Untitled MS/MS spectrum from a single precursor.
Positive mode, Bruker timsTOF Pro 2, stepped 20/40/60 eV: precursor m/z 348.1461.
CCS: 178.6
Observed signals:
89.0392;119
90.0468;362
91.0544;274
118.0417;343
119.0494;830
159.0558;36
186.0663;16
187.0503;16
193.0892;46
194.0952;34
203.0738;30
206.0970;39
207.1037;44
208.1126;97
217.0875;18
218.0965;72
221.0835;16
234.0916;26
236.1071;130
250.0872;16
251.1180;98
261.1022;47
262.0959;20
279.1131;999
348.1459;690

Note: [M+H]+ assumed; M = 348.1461 - 1.0073 = 347.1388 Da.
Accurate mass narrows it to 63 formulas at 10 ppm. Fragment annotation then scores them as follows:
C10H19FN9O2P +1.4 ppm, 94%
C16H18FN5O3 -1.6 ppm, 94%
C19H17N5O2 +1.7 ppm, 95%
Result: C19H17N5O2 (+1.7 ppm, RDBE 14). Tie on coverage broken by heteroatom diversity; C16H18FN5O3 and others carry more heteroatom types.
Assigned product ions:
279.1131 C17H15N2O2+, loss of C2H3N3
251.1180 C16H15N2O+, loss of C3H3N3O
236.1071 C16H14NO+, loss of C3H4N4O
119.0494 C8H7O+, loss of C11H11N5O
91.0544 C7H7+, loss of C12H11N5O2; benzyl/tropylium
90.0468 C7H6+, loss of C12H12N5O2
89.0392 C7H5+, loss of C12H13N5O2
Everything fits O=C(Nc1ccc2c(c1)C(=O)NCC2)c1ccc(Cn2cncn2)cc1, a C19H17N5O2 molecule.
